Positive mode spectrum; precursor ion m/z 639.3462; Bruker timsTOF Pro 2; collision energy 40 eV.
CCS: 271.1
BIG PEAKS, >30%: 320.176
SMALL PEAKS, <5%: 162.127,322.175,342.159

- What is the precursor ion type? [2M+H]+
- Monoisotopic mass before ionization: 319.1685
- Formula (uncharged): C20H21N3O
- Putative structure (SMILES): CC1CC(c2ccccc2)CN1C(=O)Cc1c[nH]c2ncccc12
- Identified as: 1-(2-methyl-4-phenylpyrrolidin-1-yl)-2-{1H-pyrrolo[2,3-b]pyridin-3-yl}ethan-1-one
